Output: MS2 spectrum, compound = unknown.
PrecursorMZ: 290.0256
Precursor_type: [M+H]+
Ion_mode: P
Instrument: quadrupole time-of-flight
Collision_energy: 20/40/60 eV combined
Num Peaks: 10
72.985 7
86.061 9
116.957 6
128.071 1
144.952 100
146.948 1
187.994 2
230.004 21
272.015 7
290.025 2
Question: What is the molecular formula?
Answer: C11H12ClNO4S
Question: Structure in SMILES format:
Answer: O=C(O)CC1COCCN1C(=O)c1ccc(Cl)s1
